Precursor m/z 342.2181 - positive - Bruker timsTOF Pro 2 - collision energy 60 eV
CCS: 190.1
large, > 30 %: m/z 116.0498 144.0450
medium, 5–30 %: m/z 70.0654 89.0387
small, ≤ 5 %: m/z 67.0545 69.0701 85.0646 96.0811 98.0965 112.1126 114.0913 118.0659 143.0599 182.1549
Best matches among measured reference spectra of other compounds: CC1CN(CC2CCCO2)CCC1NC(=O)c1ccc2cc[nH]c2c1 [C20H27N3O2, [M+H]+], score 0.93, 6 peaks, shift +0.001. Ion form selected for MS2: [M+H]+. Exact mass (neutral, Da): 341.2103. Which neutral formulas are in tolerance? C13H27N9S (-0.6 ppm), C20H27N3O2 (+1.5 ppm), C17H28FN3O3 (-1.9 ppm), C10H25F2N9O2 (+2.6 ppm), C14H32ClN3O4 (+7.9 ppm); 29 CHNOPSFCl formulas within 10 ppm. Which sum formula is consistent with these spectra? C20H27N3O2. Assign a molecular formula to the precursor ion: C20H28N3O2+. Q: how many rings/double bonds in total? 9. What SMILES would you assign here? CC1CN(CC2CCCO2)CCC1NC(=O)c1cc2ccccn2c1.
